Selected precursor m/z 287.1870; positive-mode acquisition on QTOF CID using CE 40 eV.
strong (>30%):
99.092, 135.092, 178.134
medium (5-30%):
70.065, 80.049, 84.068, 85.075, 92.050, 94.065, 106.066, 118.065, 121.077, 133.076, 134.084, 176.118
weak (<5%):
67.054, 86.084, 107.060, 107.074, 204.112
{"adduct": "[M+H]+", "formula": "C16H22N4O", "name": "N-(cyclopent-3-en-1-yl)-4-[(pyridin-2-yl)methyl]piperazine-1-carboxamide", "smiles": "O=C(NC1CC=CC1)N1CCN(Cc2ccccn2)CC1"}
